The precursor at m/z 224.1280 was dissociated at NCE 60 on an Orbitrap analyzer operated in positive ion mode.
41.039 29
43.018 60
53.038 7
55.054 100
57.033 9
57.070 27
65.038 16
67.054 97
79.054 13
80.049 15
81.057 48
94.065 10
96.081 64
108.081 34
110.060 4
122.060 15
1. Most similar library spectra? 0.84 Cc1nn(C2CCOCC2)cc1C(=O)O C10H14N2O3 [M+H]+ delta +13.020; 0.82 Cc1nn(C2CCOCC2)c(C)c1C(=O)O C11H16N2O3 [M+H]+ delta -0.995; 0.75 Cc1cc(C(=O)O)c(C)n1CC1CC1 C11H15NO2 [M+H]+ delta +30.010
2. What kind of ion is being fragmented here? [M+H]+
3. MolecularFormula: C12H17NO3
4. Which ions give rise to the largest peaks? 108.081 C7H10N+; 96.081 C6H10N+; 81.057 C5H7N+; 67.054 C5H7+; 57.070 C4H9+; 55.054 C4H7+; 43.018 C2H3O+; 41.039 C3H5+
5. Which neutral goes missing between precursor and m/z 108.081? C5H8O3
6. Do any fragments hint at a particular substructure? 57.070 = butyl cation
7. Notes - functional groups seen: carboxylic acid
8. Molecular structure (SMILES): Cc1cc(C(=O)O)c(C)n1C1CCOCC1
